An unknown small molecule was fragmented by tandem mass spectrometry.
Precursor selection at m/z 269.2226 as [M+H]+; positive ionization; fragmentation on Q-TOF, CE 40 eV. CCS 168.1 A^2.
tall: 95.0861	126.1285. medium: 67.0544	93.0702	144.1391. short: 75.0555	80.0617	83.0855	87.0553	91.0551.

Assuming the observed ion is [M+H]+, M is 269.2226 - 1.0073 = 268.2153 Da.
Within 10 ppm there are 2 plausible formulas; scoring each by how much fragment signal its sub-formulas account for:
C15H28N2O2 +0.9 ppm, 99%
C8H25FN8O +6.7 ppm, 10%
best_formula=C15H28N2O2 ppm_error=+0.9 rdbe=3
Main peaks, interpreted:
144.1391 C8H18NO+, loss of C7H11NO
126.1285 C8H16N+, loss of C7H13NO2
95.0861 C7H11+, loss of C8H18N2O2
93.0702 C7H9+, loss of C8H20N2O2
67.0544 C5H7+, loss of C10H22N2O2
Explained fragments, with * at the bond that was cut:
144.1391 *N(C)CC1CCCCC1O
126.1285 *C1CCCCC1CN(*)C
95.0861 *CC1CCCCC1*
93.0702 *CC1CCCCC1*
This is 3-(1-cyclobutylethyl)-1-[(2-hydroxycyclohexyl)methyl]-1-methylurea (C15H28N2O2): C1CCC(O)C(CN(C)C(=O)NC(C)C2CCC2)C1
